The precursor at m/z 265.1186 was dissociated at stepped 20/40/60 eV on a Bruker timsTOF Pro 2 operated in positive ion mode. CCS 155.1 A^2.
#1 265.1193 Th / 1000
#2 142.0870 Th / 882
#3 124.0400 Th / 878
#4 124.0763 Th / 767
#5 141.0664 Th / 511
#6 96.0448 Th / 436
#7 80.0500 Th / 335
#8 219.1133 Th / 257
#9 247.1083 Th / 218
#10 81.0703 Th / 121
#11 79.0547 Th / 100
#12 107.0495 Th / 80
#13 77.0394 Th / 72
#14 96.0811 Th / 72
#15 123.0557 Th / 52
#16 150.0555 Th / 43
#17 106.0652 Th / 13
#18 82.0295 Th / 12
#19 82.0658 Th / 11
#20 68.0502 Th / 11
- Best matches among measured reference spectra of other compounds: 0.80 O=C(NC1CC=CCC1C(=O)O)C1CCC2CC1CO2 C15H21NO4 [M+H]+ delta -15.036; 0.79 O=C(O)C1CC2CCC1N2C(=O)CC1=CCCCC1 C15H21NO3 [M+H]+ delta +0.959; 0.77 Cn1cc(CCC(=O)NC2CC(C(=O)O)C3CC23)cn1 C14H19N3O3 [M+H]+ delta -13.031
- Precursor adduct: [M+H]+
- Possible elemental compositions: C13H16N2O4 (+1.2 ppm), C8H17ClN6O2 (+4.4 ppm), C14H17FN2S (+6.3 ppm), C12H19F2O2P (+8.5 ppm), C13H16F4O (-9.1 ppm); 17 CHNOPSFCl formulas within 10 ppm
- What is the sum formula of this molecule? C13H16N2O4
- Top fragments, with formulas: 142.0870 C7H12NO2+; 141.0664 C6H9N2O2+; 124.0763 C7H10NO+; 124.0400 C6H6NO2+; 96.0448 C5H6NO+
- Which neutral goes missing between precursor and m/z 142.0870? C6H5NO2
- Molecular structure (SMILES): Cc1cc(CC(=O)N2C3CCC2C(C(=O)O)C3)no1
